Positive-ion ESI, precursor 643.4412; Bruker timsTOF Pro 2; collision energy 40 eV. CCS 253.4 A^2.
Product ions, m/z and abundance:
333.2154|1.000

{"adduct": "[2M+Na]+", "formula": "C17H30N2O3", "fragments": "333.2154 C17H30N2NaO3+"}
